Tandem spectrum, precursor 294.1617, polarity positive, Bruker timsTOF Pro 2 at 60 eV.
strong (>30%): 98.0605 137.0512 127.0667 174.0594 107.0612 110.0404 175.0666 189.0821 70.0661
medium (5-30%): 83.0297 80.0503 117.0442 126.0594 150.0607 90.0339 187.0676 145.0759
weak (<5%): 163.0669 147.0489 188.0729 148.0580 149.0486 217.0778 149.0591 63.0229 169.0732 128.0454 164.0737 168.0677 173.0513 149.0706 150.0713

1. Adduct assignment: [M+H]+
2. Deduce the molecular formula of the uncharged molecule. C15H20FN3O2
3. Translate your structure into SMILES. CC(C)Nc1cccc(F)c1NC(=O)C1CCCC(=O)N1
